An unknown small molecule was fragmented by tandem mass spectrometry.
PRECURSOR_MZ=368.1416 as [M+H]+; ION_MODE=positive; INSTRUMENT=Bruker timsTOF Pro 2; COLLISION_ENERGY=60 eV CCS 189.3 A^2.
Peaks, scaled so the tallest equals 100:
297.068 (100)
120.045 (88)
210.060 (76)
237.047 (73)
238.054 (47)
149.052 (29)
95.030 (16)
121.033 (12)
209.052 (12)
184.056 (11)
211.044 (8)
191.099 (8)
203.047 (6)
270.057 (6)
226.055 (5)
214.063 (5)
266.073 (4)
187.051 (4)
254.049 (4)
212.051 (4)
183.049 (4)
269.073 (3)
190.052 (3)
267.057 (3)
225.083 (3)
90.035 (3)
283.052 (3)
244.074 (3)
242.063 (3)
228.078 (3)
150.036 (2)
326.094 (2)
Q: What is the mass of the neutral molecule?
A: 367.1332
Q: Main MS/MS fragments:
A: 297.068 C16H10FN2O3+, 238.054 C14H7FN2O+, 237.047 C14H6FN2O+, 210.060 C13H7FN2+, 95.030 C6H4F+
Q: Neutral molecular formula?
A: C20H18FN3O3
Q: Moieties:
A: ester, methoxy, aniline nitrogen, benzene ring, pyrrolidine, pyrimidine, aryl fluoride
Q: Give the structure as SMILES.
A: COC(=O)c1ccc2c(=O)n(-c3ccc(F)cc3)c(N3CCCC3)nc2c1
